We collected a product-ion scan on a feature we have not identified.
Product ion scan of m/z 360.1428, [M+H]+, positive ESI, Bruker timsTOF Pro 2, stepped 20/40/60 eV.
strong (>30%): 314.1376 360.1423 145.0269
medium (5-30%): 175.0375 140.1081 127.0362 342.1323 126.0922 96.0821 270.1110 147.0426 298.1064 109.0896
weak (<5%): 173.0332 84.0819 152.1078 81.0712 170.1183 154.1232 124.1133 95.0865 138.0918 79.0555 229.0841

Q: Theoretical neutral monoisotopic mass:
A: 359.1344
Q: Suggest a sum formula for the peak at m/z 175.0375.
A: C8H6F3O+
Q: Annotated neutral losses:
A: CH2O2 (formic acid (or H2O + CO)) to 314.1376
Q: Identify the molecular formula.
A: C17H20F3NO4
Q: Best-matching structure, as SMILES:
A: C(CC1CCCN(C(=O)COc2cccc(C(F)(F)F)c2)C1)C(=O)O
